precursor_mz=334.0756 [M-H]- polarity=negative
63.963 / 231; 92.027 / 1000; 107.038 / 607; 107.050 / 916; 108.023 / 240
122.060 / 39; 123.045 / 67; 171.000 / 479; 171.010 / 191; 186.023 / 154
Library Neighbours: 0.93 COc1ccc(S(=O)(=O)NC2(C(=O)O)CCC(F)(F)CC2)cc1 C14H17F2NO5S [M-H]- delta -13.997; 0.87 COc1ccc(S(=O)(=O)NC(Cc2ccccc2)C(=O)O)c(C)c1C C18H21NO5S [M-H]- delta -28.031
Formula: C16H17NO5S
Fragments: 186.023 C7H8NO3S-, 171.000 C6H5NO3S-, 107.050 C7H7O-, 92.027 C6H4O-, 63.963 O2S-
Groups: carboxylic acid, methoxy, sulfonamide, benzene ring
Smiles: COc1cccc(S(=O)(=O)NC(Cc2ccccc2)C(=O)O)c1
Instrument: Bruker timsTOF Pro 2
Collision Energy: 60 eV
Ccs: 174.1
